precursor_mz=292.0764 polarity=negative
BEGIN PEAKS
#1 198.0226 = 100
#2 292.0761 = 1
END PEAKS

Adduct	[M-H]-
Neutral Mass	293.0834
Formula	C13H15N3O3S
Fragments	198.0226 C8H8NO3S-
Smiles	CC(NS(=O)(=O)c1cccc2c1OCC2)c1cc[nH]n1
Name	N-[1-(1H-pyrazol-3-yl)ethyl]-2,3-dihydro-1-benzofuran-7-sulfonamide
Instrument	Bruker timsTOF Pro 2
Collision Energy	20 eV
Ccs	162.7
